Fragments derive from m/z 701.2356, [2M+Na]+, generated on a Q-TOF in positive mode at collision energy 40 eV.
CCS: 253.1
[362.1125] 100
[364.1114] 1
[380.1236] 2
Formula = C13H20F3N3O2S
Precursor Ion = C26H40F6N6NaO4S2+
